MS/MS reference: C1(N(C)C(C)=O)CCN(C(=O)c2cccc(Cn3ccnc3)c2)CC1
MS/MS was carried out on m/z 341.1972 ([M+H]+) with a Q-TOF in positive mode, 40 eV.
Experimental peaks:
mz,intensity,formula
91.0547,15,C7H7+
119.0493,100,C8H7O+
157.0763,3,C10H9N2+
158.0611,4,C10H8NO+
185.0715,16,C11H9N2O+
200.1075,8,C13H14NO+
